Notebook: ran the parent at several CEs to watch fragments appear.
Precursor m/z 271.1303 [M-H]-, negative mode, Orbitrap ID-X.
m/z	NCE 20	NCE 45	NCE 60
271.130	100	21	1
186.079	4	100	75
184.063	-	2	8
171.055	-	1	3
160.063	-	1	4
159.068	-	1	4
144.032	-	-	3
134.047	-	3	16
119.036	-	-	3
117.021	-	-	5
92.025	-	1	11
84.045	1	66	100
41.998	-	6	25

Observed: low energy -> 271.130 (C13H15N6O-) base peak; high energy -> 84.045 (C4H6NO-) base peak.
Fragment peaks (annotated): 186.079 C9H8N5-; 134.047 C5H4N5-; 84.045 C4H6NO-; 41.998 CNO-. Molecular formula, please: C13H16N6O. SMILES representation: O=C1CCCN1C1CCN(c2ncnc3nc[nH]c23)C1.
